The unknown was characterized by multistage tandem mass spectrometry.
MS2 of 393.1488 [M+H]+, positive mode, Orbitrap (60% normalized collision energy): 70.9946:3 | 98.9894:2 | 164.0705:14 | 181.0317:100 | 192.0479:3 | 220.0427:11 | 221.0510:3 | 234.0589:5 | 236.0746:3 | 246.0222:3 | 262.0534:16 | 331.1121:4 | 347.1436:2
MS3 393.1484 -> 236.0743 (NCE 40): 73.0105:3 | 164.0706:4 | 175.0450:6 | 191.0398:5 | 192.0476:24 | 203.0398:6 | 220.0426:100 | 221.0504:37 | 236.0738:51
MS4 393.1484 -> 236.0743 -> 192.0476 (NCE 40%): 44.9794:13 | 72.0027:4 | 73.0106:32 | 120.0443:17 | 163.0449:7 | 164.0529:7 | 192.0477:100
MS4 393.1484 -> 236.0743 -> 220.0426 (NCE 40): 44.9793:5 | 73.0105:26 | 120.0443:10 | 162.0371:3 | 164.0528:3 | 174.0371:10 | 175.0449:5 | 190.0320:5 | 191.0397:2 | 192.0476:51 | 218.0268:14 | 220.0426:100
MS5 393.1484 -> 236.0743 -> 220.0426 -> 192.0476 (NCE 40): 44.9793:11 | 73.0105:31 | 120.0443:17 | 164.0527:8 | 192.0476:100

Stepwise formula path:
C19H25N2O5S+ -(C7H11NO3)-> C12H14NO2S+ -(C2H4O)-> C10H10NOS+
C19H25N2O5S+ -(C7H11NO3)-> C12H14NO2S+ -(CH4)-> C11H10NO2S+ -(CO)-> C10H10NOS+
{"formula": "C19H24N2O5S", "smiles": "COc1ccc(-c2nc(C)c(C(=O)NC(CC(C)C)C(=O)O)s2)cc1OC", "name": "EiM08-12818"}
